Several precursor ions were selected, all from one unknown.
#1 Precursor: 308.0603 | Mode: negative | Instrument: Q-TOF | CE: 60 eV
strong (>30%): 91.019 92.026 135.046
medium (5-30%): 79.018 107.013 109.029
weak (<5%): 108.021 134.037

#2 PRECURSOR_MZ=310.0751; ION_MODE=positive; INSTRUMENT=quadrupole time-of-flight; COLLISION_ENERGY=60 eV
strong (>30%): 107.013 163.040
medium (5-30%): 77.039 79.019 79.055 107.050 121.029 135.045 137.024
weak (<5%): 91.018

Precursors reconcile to 309.0676 from 308.0603 as [M-H]-, 309.0678 from 310.0751 as [M+H]+.
Anyone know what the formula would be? C14H15NO5S
Exercise: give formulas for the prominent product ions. from the [M+H]+ precursor, 163.040 C9H7O3+, 137.024 C7H5O3+, 107.050 C7H7O+, 107.013 C6H3O2+, 77.039 C6H5+
Deduced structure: O=C(NC1(C(=O)O)CCSC1)c1cccc2c1OCCO2
